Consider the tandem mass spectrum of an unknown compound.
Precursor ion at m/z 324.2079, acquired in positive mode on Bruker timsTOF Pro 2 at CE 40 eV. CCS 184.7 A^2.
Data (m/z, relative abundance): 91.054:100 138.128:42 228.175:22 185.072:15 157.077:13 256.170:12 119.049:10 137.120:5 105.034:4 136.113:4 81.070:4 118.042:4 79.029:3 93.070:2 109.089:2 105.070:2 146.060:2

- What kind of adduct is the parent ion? [M+H]+
- Identify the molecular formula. C20H25N3O
- Enter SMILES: O=C(c1ccc(Cn2cccn2)cc1)N1CCCC2CCCCC21
